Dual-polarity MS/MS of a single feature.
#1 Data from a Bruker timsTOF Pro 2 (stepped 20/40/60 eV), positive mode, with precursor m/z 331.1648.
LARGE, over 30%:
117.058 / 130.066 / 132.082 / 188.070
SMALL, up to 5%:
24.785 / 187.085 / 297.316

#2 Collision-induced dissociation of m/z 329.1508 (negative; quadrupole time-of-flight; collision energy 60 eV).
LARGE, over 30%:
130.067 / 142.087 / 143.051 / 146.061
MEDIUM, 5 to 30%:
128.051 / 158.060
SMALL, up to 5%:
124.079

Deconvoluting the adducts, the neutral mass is 330.1575 from 331.1648 as [M+H]+; 330.1581 from 329.1508 as [M-H]-.
What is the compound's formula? C18H22N2O4. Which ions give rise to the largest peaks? from the [M-H]- precursor, 158.060 C10H8NO-, 146.061 C9H8NO-, 143.051 C10H7O-, 142.087 C7H12NO2-, 130.067 C9H8N-. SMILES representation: O=C(CN1C(=O)CCc2ccccc21)NC1CCC(C(=O)O)CC1.
